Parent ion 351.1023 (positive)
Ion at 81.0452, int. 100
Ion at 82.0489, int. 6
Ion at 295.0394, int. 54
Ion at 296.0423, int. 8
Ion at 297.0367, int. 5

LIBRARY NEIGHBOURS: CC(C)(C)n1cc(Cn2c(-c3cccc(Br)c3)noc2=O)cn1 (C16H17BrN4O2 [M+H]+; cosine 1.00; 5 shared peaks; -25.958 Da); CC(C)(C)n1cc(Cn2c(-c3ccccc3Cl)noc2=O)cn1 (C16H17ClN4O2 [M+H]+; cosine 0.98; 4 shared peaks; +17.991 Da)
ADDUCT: [M+H]+
FORMULA: C16H16ClFN4O2
RDBE: 10
SMILES: c1(Cn2c(-c3ccc(F)c(Cl)c3)noc2=O)cnn(C(C)(C)C)c1
INSTRUMENT: Bruker timsTOF Pro 2
COLLISION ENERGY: 20/40/60 eV combined
CCS: 184.9
